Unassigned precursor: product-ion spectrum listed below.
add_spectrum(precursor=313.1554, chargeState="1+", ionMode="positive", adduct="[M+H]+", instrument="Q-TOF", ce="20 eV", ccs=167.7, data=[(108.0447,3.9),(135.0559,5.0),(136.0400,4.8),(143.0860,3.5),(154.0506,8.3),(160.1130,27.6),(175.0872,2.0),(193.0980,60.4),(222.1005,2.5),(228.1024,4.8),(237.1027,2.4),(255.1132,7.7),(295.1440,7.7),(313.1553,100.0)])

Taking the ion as [M+H]+, the neutral mass is 313.1554 - 1.0073 = 312.1481 Da.
Candidates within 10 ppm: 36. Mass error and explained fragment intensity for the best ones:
C18H20N2O3 +2.3 ppm, 100%
C13H21ClN6O +5.1 ppm, 94%
C12H21N6O2P +5.6 ppm, 94%
C18H20N2O3 was retained as the molecular formula: +2.3 ppm, RDBE 10, best fragment agreement.
MS2 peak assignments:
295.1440 C18H19N2O2+, loss of water (H2O)
255.1132 C15H15N2O2+, loss of C3H6O
193.0980 C10H13N2O2+, loss of C8H8O
160.1130 C11H14N+, loss of C7H7NO3
135.0559 C7H7N2O+, loss of C11H14O2
Structure: COc1ccnc(C(=O)N2CC(c3ccccc3)OCC2C)c1 (C18H20N2O3).
